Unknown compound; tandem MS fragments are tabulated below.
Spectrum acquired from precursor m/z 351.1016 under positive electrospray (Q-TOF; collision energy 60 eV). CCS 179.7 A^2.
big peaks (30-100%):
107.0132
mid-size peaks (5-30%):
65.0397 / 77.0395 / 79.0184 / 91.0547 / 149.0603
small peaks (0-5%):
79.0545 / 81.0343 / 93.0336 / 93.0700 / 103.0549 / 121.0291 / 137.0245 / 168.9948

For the [M+H]+ case the neutral comes to 351.1016 - 1.0073 = 350.0943 Da.
Elemental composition C16H18N2O5S (+1.9 ppm, RDBE 9), picked from 113 formulas within 10 ppm.
Diagnostic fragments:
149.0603 C9H9O2+, loss of C7H10N2O3S
121.0291 C7H5O2+, loss of C9H14N2O3S
107.0132 C6H3O2+, loss of C10H16N2O3S
91.0547 C7H7+, loss of C9H12N2O5S
79.0184 C5H3O+, loss of C11H16N2O4S
77.0395 C6H5+, loss of C10H14N2O5S; phenyl
65.0397 C5H5+, loss of C11H14N2O5S
Matched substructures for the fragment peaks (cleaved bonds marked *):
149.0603 *c1ccc2c(c1)OCCCO2
Verdict: N-(5-cyclopropyl-3-methyl-1,2-oxazol-4-yl)-3,4-dihydro-2H-1,5-benzodioxepine-7-sulfonamide, formula C16H18N2O5S, SMILES Cc1noc(C2CC2)c1NS(=O)(=O)c1ccc2c(c1)OCCCO2.
